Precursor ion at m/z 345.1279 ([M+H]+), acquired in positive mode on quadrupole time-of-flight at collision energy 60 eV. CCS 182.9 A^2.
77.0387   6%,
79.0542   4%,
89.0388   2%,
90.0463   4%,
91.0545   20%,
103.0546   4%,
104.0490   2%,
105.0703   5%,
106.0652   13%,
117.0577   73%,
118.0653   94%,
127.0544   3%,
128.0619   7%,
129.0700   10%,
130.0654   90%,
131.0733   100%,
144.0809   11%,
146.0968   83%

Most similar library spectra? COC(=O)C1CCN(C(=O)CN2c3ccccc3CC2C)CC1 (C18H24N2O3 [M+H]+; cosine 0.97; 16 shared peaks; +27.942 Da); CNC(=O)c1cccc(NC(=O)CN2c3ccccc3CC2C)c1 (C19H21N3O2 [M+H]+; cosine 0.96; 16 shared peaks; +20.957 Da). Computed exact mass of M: 344.1195. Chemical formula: C18H20N2O3S. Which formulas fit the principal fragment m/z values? 146.0968 C10H12N+; 144.0809 C10H10N+; 131.0733 C9H9N+; 130.0654 C9H8N+; 118.0653 C8H8N+; 117.0577 C8H7N+; 106.0652 C7H8N+; 91.0545 C7H7+. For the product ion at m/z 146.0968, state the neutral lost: C8H9NO3S. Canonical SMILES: CC1Cc2ccccc2N1CC(=O)Nc1cccc(S(C)(=O)=O)c1. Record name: N-(3-methanesulfonylphenyl)-2-(2-methyl-2,3-dihydro-1H-indol-1-yl)acetamide.
